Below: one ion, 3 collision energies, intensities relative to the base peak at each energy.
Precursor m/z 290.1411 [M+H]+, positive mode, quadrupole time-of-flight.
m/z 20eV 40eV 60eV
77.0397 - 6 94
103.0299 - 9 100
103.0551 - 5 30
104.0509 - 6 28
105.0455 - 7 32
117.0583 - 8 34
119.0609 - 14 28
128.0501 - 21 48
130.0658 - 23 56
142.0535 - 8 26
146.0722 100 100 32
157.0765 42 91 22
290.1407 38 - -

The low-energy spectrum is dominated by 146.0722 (C8H8N3+), the high-energy spectrum by 103.0299 (C6H3N2+).
Determine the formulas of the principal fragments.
157.0765 C10H9N2+, 146.0722 C8H8N3+, 142.0535 C9H6N2+, 128.0501 C9H6N+, 119.0609 C7H7N2+, 105.0455 C6H5N2+, 104.0509 C7H6N+, 103.0299 C6H3N2+
Give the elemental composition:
C17H15N5
Deduced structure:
CN(Cc1cnn(-c2ccccc2)c1)c1ccc(C#N)cn1
